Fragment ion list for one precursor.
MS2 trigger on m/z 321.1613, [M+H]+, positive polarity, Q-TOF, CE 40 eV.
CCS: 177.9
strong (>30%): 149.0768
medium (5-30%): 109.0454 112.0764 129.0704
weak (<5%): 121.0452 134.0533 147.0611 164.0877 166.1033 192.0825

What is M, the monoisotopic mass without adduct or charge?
320.1536
Report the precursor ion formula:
C17H22FN2O3+
Note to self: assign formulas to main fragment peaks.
149.0768 C10H10F+; 147.0611 C10H8F+; 129.0704 C10H9+; 112.0764 C6H10NO+; 109.0454 C7H6F+
Give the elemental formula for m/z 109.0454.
C7H6F+
Neutral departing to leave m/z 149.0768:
C7H12N2O3
What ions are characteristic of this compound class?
109.0454 = fluorobenzyl
Give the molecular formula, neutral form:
C17H21FN2O3
double_bond_equivalents:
8
Does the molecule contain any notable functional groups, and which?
carboxylic acid; urea; benzene ring; pyrrolidine; aryl fluoride
Which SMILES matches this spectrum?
O=C(O)C1CCC(NC(=O)N2CCC(c3ccccc3F)C2)C1
